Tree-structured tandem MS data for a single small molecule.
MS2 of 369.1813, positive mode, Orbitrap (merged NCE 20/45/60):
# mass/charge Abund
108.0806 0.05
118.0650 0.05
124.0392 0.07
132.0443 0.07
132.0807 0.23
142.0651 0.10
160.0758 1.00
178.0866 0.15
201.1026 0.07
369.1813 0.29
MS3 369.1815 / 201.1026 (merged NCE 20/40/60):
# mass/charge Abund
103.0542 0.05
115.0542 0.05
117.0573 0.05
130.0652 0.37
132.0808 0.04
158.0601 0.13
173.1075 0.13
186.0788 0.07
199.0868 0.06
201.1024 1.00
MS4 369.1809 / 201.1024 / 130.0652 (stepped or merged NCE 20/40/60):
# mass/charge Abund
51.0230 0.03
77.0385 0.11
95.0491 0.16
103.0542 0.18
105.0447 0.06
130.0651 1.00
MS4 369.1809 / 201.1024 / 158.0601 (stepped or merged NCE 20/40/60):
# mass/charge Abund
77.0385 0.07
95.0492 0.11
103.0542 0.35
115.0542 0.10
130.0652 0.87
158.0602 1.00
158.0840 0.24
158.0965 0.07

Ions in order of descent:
C21H25N2O4+, minus C9H12O3 gives C12H13N2O+, minus C3H5NO gives C9H8N+
C21H25N2O4+, minus C9H12O3 gives C12H13N2O+, minus C2H5N gives C10H8NO+
ADDUCT: [M+H]+
FORMULA: C21H24N2O4
SMILES: COC(=O)C1=COC(C)C2CN3CCC4(C(=O)Nc5ccccc54)C3CC12
NAME: Mitraphylline
MAIN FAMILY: Rubiaceae
